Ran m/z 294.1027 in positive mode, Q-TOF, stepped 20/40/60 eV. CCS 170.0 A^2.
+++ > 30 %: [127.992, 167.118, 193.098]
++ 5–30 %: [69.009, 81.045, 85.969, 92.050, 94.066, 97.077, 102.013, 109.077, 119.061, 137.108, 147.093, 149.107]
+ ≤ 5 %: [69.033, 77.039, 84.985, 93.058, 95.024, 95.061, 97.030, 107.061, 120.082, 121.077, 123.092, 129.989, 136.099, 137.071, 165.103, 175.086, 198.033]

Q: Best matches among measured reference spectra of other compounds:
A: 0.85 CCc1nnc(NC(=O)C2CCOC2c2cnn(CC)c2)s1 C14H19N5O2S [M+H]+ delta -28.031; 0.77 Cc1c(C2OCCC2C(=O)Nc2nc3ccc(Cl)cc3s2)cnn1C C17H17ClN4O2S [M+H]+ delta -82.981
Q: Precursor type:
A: [M+H]+
Q: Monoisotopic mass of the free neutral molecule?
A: 293.0946
Q: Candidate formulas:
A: C7H18F2N3O5P (+0.7 ppm), C10H9F2N9 (+1.8 ppm), C12H15N5O2S (+2.7 ppm), C14H16ClN3O2 (+7.9 ppm); 34 CHNOPSFCl formulas within 10 ppm
Q: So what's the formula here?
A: C12H15N5O2S
Q: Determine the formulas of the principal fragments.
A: 193.098 C10H13N2O2+; 167.118 C9H15N2O+; 127.992 C3H2N3OS+; 109.077 C6H9N2+; 102.013 C2H4N3S+
Q: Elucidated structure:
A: CCn1cc(C2OCCC2C(=O)Nc2nncs2)cn1
